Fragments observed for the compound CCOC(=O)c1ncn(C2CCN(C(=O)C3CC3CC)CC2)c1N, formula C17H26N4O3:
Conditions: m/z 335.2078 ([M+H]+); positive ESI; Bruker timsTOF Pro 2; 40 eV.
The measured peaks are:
(84.082 37.9%) (C5H10N+)
(97.065 100.0%) (C6H9O+)
(110.036 17.4%) (C4H4N3O+)
(110.061 15.9%) (C6H8NO+)
(126.092 2.6%) (C7H12NO+)
(180.140 41.7%) (C11H18NO+)
(193.109 2.7%) (C9H13N4O+)
(289.166 11.2%) (C15H21N4O2+)
CCS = 188.2
